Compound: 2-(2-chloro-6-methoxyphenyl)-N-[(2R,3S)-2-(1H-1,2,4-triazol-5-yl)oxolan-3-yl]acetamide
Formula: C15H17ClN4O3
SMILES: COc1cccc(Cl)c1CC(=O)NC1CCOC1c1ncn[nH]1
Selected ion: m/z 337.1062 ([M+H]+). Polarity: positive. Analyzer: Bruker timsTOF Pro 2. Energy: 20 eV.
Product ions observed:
125.083=0.03
137.083=0.09
138.067=0.03
155.026=0.17
155.093=1.00
319.096=0.06
337.106=0.49
